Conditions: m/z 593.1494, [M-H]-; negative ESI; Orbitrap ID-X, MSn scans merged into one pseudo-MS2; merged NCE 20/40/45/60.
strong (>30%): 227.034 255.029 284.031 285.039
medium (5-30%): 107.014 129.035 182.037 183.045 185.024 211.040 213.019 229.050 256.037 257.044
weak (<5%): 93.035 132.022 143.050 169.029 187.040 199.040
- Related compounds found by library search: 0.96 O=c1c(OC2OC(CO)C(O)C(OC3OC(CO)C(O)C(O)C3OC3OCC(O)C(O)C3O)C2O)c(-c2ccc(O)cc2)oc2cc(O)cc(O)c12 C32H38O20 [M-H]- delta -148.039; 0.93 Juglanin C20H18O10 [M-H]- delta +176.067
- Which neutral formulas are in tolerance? C16H23F5N10O9 (-0.5 ppm), C27H30O15 (-3.0 ppm), C20H35ClF3N6O3PS2 (-4.0 ppm); 452 CHNOPSFCl formulas within 5 ppm
- Identify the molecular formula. C27H30O15
- Peak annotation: 285.039 C15H9O6-, 284.031 C15H8O6-, 255.029 C14H7O5-
- Can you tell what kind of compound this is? Flavonoids / Flavonoid glycosides
- What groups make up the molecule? phenol; alcohol; glycoside; benzene ring
- Elucidated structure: CC1OC(OCC2OC(Oc3c(-c4ccc(O)cc4)oc4cc(O)cc(O)c4c3=O)C(O)C(O)C2O)C(O)C(O)C1O
- Occurrence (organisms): Ginkgo biloba, Camellia sinensis, Prunus avium, Morinda morindoides, among others
